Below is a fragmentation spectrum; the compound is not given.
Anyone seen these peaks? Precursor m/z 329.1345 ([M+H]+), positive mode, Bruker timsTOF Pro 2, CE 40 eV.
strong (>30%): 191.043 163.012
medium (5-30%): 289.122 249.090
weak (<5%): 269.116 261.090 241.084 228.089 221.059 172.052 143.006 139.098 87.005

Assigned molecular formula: C13H15F3N6O. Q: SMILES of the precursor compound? CCn1cc(C(=O)Nc2nnc(C)n2C2CC2)c(C(F)(F)F)n1.
